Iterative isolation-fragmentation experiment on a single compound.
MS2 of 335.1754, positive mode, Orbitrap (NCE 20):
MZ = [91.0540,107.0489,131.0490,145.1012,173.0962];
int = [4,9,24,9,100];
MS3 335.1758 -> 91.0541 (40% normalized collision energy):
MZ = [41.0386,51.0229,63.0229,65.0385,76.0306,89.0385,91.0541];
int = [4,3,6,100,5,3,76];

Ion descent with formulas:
C21H23N2O2+ -(C14H16N2O2)-> C7H7+
Note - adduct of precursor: [M+H]+. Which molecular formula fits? C21H22N2O2. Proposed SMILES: N#Cc1ccc(OCCNC2CC3(CCC3)Oc3ccccc32)cc1.
